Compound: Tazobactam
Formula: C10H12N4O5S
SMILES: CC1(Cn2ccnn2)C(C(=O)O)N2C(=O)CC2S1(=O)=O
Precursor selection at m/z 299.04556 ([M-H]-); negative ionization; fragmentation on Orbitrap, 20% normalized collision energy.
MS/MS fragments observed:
mz,intensity,formula
68.02510,62,C2H2N3-
72.97505,2,C2HOS-
90.98564,4,C2H3O2S-
94.06599,2,
120.04521,5,C7H6NO-
138.05558,100,C7H8NO2-
207.08812,13,C9H11N4O2-
255.05502,7,C9H11N4O3S-
